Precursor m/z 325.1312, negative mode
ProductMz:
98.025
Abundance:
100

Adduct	[M-H]-
Candidate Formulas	C17H18N4O3 (+1.8 ppm), C13H23FO8 (+2.4 ppm), C13H22F3N2O2P (+4.2 ppm), C15H15FN8 (-5.8 ppm); 44 CHNOPSFCl formulas within 10 ppm
Formula	C17H18N4O3
Fragments	98.025 C4H4NO2-
Rdbe	11
Smiles	Cc1ccnn1-c1cccc(NC(=O)CCN2C(=O)CCC2=O)c1
Instrument	Bruker timsTOF Pro 2
Collision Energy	40 eV
Ccs	180.7
